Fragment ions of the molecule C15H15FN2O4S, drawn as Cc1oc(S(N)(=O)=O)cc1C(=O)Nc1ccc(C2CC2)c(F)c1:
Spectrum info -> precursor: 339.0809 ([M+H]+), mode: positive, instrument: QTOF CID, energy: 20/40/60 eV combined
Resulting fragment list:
339.081|72
260.108|3
189.999|6
188.002|100
144.995|4
128.964|6
109.029|6
97.029|5
